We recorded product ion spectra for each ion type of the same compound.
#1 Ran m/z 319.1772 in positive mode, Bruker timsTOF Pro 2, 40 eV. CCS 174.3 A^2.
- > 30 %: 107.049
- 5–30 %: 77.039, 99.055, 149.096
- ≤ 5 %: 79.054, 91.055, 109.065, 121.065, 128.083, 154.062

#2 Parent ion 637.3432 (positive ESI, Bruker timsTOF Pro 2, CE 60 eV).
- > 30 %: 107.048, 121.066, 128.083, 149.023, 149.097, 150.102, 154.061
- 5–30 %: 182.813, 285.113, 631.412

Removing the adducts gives 318.1699 from 319.1772 as [M+H]+, 318.1680 from 637.3432 as [2M+H]+.
Neutral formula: C16H22N4O3. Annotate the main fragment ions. from the [M+H]+ precursor, 149.096 C10H13O+, 107.049 C7H7O+, 99.055 C4H7N2O+, 79.054 C6H7+, 77.039 C6H5+. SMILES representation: C(CNC(=O)NCc1ccccc1OC(C)C)c1nc(C)no1. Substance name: 3-[2-(3-methyl-1,2,4-oxadiazol-5-yl)ethyl]-1-{[2-(propan-2-yloxy)phenyl]methyl}urea.
